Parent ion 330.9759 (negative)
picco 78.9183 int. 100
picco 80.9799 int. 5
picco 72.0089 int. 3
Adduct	[M-H]-
Formula	C11H13BrN2O3S
Fragments	80.9799 C4HS-; 78.9183 Br-
Smiles	O=C(NCC(=O)N1CCOCC1)c1csc(Br)c1
Instrument	Orbitrap ID-X
Collision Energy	NCE 60
